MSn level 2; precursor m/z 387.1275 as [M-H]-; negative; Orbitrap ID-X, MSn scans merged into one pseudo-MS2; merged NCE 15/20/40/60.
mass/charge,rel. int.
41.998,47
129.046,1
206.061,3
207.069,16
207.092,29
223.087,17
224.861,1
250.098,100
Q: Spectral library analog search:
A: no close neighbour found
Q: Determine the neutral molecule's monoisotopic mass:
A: 388.1336
Q: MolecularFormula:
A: C22H17FN4O2
Q: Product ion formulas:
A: 250.098 C15H12N3O-, 223.087 C14H11N2O-, 207.092 C14H11N2-, 207.069 C9H8FN4O-, 41.998 CNO-
Q: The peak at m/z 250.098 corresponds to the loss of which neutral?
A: C7H4FNO
Q: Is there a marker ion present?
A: 41.998 = cyanate
Q: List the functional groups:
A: lactam, urea, benzene ring, aryl fluoride
Q: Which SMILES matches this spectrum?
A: c1ccc2c(c1)NC(=O)C(NC(=O)Nc1ccccc1F)N=C2c1ccccc1
